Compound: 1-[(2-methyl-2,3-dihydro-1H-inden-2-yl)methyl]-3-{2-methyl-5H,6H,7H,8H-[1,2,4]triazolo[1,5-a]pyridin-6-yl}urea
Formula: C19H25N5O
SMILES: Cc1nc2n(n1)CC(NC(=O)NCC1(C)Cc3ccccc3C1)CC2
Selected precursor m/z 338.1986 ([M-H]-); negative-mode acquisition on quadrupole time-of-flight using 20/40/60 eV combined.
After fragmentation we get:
over 30%: 151.099 [C7H11N4-]	338.199 [C19H24N5O-]
5 to 30%: 95.049 [C6H7O-]	96.058 [C4H6N3-]	110.072 [C5H8N3-]	203.118 [C12H15N2O-]
CCS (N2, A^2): 191.9
